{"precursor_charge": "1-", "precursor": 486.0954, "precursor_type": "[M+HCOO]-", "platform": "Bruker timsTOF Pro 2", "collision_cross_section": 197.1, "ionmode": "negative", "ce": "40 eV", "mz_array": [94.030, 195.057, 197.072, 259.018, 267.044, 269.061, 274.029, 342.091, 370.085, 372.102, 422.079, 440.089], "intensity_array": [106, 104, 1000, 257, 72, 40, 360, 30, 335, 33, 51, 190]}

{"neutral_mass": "441.0970", "formula": "C19H18F3N3O4S", "fragments": "440.089 C19H17F3N3O4S-; 422.079 C19H15F3N3O3S-; 274.029 C12H8N3O3S-; 197.072 C12H9N2O-; 195.057 C12H7N2O-", "smiles": "O=S(=O)(c1cnc2onc(-c3ccccc3)c2c1)N1CCC(C(O)C(F)(F)F)CC1", "name": "2,2,2-trifluoro-1-[1-({3-phenyl-[1,2]oxazolo[5,4-b]pyridin-5-yl}sulfonyl)piperidin-4-yl]ethan-1-ol"}
